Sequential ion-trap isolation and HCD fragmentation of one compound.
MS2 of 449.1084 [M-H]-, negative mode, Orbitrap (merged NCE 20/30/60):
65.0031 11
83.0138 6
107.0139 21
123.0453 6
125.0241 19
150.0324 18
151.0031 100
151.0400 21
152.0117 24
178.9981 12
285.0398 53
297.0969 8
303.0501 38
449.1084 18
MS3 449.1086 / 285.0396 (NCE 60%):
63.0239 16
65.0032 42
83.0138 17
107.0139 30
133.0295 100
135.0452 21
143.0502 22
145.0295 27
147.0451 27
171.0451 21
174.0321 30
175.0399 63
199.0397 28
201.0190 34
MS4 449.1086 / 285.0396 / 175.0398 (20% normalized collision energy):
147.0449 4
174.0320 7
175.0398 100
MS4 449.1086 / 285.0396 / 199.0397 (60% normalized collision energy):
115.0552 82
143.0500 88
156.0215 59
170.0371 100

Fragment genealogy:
C21H21O11-, minus C6H12O5 gives C15H9O6-, minus C5H2O3 gives C10H7O3-
C21H21O11-, minus C6H12O5 gives C15H9O6-, minus C3H2O3 gives C12H7O3-
What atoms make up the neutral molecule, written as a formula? C21H22O11
What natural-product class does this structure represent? Shikimates and Phenylpropanoids / Flavonoids / Dihydroflavonols
Report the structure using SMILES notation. CC1OC(OC2C(=O)c3c(O)cc(O)cc3OC2c2ccc(O)c(O)c2)C(O)C(O)C1O
